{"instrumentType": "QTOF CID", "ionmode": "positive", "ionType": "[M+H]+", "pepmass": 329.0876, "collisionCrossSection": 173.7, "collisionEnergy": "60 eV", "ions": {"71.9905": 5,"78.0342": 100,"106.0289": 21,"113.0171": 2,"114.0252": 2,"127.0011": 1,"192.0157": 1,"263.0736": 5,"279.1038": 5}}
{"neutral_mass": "328.0794", "candidate_formulas": "C16H13FN4OS (+2.8 ppm), C15H18ClFN2OS (-2.8 ppm), C8H17F5N4S2 (-3.5 ppm), C12H13FN4O6 (-4.8 ppm); 81 CHNOPSFCl formulas within 10 ppm", "formula": "C16H13FN4OS", "fragments": "106.0289 C6H4NO+, 78.0342 C5H4N+", "smiles": "c1ncccc1C(=O)Nc1cc(F)ccc1Sc1nccn1C"}
